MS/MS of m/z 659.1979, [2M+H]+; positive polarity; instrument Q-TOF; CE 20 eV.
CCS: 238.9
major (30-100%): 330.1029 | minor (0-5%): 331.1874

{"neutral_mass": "329.0946", "formula": "C15H15N5O2S"}
